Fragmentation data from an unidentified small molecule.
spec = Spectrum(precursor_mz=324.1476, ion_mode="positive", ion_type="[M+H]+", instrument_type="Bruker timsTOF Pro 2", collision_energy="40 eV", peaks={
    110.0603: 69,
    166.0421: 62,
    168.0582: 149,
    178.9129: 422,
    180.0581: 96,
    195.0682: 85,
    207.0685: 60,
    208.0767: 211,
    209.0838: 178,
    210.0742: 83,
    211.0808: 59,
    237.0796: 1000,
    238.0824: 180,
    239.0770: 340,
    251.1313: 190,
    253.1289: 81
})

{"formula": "C16H22ClN3O2", "smiles": "Cc1c(Cl)cccc1N1CCN(C(=O)C(C)(C)C(N)=O)CC1"}
